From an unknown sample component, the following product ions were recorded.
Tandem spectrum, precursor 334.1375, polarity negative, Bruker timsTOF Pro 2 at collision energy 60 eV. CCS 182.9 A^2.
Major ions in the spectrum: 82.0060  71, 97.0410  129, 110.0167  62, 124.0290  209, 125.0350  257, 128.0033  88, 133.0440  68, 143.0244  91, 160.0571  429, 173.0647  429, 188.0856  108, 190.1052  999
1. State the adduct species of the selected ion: [M-H]-
2. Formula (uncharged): C17H19F2N3O2
3. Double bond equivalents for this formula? 9
4. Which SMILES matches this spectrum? Cn1nc(C(=O)NCC2(c3c(F)cccc3F)CCCC2)cc1O
5. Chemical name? N-{[1-(2,6-difluorophenyl)cyclopentyl]methyl}-5-hydroxy-1-methyl-1H-pyrazole-3-carboxamide
